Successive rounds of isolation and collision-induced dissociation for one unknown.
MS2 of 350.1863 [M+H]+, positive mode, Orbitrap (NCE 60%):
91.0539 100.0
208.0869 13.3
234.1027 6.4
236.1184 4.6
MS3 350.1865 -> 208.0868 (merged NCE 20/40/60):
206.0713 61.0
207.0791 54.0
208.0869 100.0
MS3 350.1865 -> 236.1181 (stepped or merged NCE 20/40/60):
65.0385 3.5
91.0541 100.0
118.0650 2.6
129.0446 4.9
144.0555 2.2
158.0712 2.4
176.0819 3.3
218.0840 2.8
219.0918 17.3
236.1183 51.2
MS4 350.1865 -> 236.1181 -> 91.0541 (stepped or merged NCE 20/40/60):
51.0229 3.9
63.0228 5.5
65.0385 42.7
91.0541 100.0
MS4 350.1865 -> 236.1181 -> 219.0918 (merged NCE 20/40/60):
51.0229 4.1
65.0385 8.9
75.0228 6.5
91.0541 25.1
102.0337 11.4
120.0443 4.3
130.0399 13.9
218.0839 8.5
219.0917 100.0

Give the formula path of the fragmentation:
C21H24N3O2+ -(C8H14O2)-> C13H10N3+
C21H24N3O2+ -(C6H10O2)-> C15H14N3+ -(C8H7N3)-> C7H7+
C21H24N3O2+ -(C6H10O2)-> C15H14N3+ -(H3N)-> C15H11N2+
Identify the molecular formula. C21H23N3O2
Report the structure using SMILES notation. n1c(C(=O)OCC)nc2ccccc2c1N(Cc1ccccc1)C(C)C
